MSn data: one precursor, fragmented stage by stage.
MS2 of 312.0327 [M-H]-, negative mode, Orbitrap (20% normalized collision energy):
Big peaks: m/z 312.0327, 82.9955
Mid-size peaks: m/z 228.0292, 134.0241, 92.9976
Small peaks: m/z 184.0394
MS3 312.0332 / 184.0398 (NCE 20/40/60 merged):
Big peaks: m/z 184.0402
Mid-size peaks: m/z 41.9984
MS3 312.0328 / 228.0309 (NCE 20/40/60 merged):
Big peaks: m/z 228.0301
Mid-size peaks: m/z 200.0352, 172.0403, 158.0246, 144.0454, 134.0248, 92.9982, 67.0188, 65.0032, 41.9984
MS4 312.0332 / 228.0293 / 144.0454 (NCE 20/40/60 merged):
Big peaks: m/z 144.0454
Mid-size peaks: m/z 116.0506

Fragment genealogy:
C16H10NO4S-, minus C5H4O2S gives C11H6NO2-
C16H10NO4S-, minus C4H4S gives C12H6NO4-
1. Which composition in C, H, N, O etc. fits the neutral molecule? C16H11NO4S
2. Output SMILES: O=C(Nc1cccc(OC(=O)c2ccco2)c1)c1cccs1
